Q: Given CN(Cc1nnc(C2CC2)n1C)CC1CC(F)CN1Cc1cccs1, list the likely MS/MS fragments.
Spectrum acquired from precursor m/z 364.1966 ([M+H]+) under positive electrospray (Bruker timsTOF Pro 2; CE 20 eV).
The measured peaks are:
# m/z|RelativeIntensity
364.197|999
241.118|432
198.075|268
220.091|188
221.108|107
97.011|35
154.069|32
145.114|25
CCS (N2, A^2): 183.8
